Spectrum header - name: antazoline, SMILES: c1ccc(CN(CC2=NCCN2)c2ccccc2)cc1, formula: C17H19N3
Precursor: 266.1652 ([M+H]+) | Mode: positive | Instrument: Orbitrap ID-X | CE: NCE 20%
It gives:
DOMINANT, >30%: 196.1123 [C14H14N+]. INTERMEDIATE, 5-30%: 266.1657 [C17H20N3+],91.0543 [C7H7+]. MINOR, <5%: 161.1076 [C10H13N2+].
